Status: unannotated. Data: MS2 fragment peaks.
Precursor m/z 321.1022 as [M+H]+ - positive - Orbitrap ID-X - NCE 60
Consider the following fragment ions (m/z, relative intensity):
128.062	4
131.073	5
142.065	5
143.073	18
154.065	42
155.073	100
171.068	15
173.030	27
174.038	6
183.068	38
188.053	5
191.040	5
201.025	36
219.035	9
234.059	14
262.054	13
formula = C14H16N4O3S
smiles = C(N)(N)=NC(=O)c1cc(S(C)(=O)=O)c(-n2cccc2)cc1C
name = Eniporide
